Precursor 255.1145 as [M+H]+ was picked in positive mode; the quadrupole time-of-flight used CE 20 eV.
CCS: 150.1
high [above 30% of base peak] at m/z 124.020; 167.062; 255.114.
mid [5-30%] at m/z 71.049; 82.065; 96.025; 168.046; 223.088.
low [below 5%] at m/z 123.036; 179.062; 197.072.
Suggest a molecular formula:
C12H15FN2O3
Propose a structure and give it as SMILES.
C(=O)(c1ccc(F)cn1)N1CCOC(COC)C1
What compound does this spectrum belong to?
4-(5-fluoropyridine-2-carbonyl)-2-(methoxymethyl)morpholine
